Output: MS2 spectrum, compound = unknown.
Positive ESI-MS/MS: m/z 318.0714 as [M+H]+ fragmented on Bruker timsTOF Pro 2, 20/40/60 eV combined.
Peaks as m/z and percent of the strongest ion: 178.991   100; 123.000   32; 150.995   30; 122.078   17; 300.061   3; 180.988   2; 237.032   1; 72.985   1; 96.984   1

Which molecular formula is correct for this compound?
C14H14ClF2NO3
Which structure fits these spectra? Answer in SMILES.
CC(O)CN(CC(F)F)C(=O)c1ccc(Cl)c2occc12
